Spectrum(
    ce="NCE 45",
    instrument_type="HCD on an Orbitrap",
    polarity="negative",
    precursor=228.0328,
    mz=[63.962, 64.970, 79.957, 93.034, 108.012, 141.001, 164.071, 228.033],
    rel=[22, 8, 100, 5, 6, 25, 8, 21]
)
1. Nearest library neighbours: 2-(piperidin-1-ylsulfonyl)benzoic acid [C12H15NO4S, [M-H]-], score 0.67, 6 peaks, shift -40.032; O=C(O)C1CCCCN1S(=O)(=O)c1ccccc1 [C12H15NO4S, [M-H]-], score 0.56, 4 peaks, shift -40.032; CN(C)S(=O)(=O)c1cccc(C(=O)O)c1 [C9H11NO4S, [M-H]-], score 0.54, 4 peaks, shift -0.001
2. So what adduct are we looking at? [M-H]-
3. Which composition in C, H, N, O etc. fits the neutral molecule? C9H11NO4S
4. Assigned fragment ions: 141.001 C6H5O2S-, 108.012 C2H6NO2S-, 93.034 C6H5O-, 79.957 O3S-, 64.970 HO2S-, 63.962 O2S-
5. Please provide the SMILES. CN(C)S(=O)(=O)c1ccccc1C(=O)O
